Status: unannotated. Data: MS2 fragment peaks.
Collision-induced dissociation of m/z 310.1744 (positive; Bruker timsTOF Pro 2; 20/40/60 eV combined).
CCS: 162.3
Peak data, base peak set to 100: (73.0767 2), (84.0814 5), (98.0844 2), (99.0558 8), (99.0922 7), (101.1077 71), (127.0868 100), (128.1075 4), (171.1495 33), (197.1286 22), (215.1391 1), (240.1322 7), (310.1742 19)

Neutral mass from [M+H]+: 310.1744 - 1.0073 = 309.1671 Da.
Formula: C13H22F3N3O2, +2.3 ppm, RDBE 3 (one of 19 candidates at 10 ppm).
Fragment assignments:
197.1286 C10H17N2O2+, loss of C3H6F3N
171.1495 C9H19N2O+, loss of C4H4F3NO
127.0868 C6H11N2O+, loss of C7H12F3NO
101.1077 C5H13N2+, loss of C8H10F3NO2
99.0558 C4H7N2O+, loss of C9H16F3NO
The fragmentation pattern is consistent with CC(C)C(=O)N1CCCN(C(=O)NC(C)C(F)(F)F)CC1, formula C13H22F3N3O2.
